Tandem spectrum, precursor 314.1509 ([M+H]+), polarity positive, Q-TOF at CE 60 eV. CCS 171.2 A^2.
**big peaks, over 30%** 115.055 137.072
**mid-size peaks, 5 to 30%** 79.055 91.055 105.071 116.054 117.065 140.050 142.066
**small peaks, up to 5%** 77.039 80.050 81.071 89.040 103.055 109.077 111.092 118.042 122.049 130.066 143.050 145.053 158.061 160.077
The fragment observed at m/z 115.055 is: C9H7+
Loss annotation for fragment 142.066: C7H12N2O3
Which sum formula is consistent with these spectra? C17H19N3O3
Putative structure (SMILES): Cc1nn(C)c(C)c1C(=O)N1CCc2cccc(C(=O)O)c2C1
